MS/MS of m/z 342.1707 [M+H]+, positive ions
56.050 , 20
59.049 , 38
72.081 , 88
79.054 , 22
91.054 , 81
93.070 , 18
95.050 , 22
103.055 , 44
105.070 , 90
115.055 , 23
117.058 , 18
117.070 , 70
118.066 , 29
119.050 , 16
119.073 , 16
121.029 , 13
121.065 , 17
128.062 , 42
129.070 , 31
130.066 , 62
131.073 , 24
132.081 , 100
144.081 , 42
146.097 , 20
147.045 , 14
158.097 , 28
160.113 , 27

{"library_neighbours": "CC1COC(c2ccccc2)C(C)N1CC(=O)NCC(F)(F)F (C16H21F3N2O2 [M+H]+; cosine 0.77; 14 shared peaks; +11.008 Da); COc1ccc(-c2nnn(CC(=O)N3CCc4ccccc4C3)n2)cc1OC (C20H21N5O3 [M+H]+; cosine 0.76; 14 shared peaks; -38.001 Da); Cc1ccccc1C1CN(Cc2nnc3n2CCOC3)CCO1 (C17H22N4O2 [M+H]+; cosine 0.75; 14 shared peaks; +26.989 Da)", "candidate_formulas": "C13H23N7O2S (+0.1 ppm), C15H26F3NO2S (-0.6 ppm), C20H23NO4 (+2.1 ppm); 19 CHNOPSFCl formulas within 5 ppm", "formula": "C20H23NO4", "fragments": "132.081 C9H10N+; 117.070 C9H9+; 105.070 C8H9+; 91.054 C7H7+; 72.081 C4H10N+", "smiles": "CC1CN(CCOc2cccc(C(=O)O)c2)CC(c2ccccc2)O1", "instrument": "Orbitrap ID-X", "collision_energy": "NCE 60%"}
